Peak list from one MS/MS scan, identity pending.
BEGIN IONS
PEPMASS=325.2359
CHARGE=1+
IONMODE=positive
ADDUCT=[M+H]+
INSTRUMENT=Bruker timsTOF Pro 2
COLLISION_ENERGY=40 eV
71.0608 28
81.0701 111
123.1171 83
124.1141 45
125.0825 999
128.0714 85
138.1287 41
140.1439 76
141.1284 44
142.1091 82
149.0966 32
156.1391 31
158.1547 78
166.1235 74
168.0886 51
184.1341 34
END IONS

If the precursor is [M+H]+, then M = 325.2359 - 1.0073 = 324.2286 Da.
Mass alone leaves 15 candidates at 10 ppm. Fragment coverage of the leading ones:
C15H28N6O2 +3.9 ppm, 100%
C10H26F2N10 -7.3 ppm, 38%
C20H28N4 -8.6 ppm, 87%
m/z 128.0714 cannot arise from C20H28N4, but from C15H28N6O2 it is readily C6H10NO2+.
The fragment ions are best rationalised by C15H28N6O2 (delta +3.9 ppm, RDBE 5).
Fragment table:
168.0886 C6H10N5O+, loss of C9H19NO
166.1235 C10H16NO+, loss of C5H13N5O
158.1547 C9H20NO+, loss of C6H9N5O
142.1091 C5H12N5+, loss of C10H17NO2
140.1439 C9H18N+, loss of C6H11N5O2
128.0714 C6H10NO2+, loss of C9H19N5
125.0825 C5H9N4+, loss of C10H20N2O2
123.1171 C9H15+, loss of C6H14N6O2
81.0701 C6H9+, loss of C9H20N6O2
Fragment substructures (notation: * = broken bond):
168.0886 *C(=O)NCc1nnc(N(C)C)[nH]1
166.1235 *CC1(CC(C)C)CCCN1C(*)=O
158.1547 *N1CCCC1(CO)CC(C)C
142.1091 *NCc1nnc(N(C)C)[nH]1
All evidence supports C15H28N6O2 with the connectivity CC(C)CC1(CO)CCCN1C(=O)NCc1nnc(N(C)C)[nH]1.
